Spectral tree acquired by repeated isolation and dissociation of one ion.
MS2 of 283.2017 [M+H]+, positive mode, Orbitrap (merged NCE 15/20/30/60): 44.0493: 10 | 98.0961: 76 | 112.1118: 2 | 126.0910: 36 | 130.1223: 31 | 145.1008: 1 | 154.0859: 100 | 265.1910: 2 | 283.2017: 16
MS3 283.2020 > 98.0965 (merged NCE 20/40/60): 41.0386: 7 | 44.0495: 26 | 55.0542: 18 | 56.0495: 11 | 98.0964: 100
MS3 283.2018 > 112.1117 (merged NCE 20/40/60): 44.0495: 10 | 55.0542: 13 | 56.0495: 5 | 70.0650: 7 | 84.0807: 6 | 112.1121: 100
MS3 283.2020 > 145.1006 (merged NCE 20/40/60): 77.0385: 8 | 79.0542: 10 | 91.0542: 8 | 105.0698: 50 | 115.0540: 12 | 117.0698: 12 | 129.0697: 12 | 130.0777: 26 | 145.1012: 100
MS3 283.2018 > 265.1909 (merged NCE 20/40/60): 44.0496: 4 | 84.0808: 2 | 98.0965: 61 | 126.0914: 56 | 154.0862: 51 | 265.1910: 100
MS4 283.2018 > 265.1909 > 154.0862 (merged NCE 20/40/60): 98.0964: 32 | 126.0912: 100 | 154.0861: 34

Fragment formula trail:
C15H27N2O3+ -(C9H15NO3)-> C6H12N+
C15H27N2O3+ -(C8H13NO3)-> C7H14N+
C15H27N2O3+ -(H2O)-> C15H25N2O2+ -(C7H13N)-> C8H12NO2+
formula	C15H26N2O3
smiles	O=C1CCCCCN1CC(=O)N1CCCCC1CCO
